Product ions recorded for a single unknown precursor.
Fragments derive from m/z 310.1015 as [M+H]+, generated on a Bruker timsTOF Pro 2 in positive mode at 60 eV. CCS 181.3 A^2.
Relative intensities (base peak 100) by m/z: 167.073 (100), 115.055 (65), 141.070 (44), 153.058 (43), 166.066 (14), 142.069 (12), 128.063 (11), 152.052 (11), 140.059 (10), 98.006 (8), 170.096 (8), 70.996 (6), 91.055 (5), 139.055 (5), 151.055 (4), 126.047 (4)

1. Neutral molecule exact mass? 309.0936
2. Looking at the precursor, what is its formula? C17H16N3OS+
3. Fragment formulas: 170.096 C12H12N+; 167.073 C12H9N+; 166.066 C12H8N+; 153.058 C11H7N+; 151.055 C12H7+; 139.055 C11H7+; 98.006 C4H4NS+; 91.055 C7H7+
4. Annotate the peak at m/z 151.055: C12H7+
5. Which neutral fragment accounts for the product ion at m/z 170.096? C5H4N2OS
6. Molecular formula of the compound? C17H15N3OS
7. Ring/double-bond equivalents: 12
8. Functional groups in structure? amide; benzene ring; pyridine; thiazole
9. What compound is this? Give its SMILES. Cc1ccc(-c2cncc(C(=O)NCc3cscn3)c2)cc1
